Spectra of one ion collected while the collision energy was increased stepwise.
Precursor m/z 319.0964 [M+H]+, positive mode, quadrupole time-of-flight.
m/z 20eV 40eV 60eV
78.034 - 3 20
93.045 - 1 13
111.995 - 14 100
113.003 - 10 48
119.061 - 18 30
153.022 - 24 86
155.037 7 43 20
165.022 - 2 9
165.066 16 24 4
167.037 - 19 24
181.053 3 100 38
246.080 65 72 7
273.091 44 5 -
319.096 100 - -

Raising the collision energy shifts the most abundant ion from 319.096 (C15H16ClN4O2+) to 111.995 (C5H3ClN+).
Formula	C15H15ClN4O2
Name	6-[4-(5-chloropyridin-2-yl)piperazin-1-yl]pyridine-2-carboxylic acid
Smiles	O=C(O)c1cccc(N2CCN(c3ccc(Cl)cn3)CC2)n1
